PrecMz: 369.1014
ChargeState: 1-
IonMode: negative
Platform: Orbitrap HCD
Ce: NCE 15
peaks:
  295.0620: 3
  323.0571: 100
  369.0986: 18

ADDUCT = [M-H]-
NEUTRAL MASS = 370.1084
CANDIDATE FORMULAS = C11H12F6N8 (-0.6 ppm), C20H19ClN2O3 (+0.7 ppm), C17H23Cl2F3O (+2.4 ppm), C9H22Cl2F2N6O3 (-3.2 ppm); 62 CHNOPSFCl formulas within 5 ppm
FORMULA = C20H19ClN2O3
SMILES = CCOC(=O)c1c(NCc2ccc(C)cc2)c2ccc(Cl)cc2[nH]c1=O
NAME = ETHYL 7-CHLORO-4-{[(4-METHYLPHENYL)METHYL]AMINO}-2-OXO-1,2-DIHYDROQUINOLINE-3-CARBOXYLATE
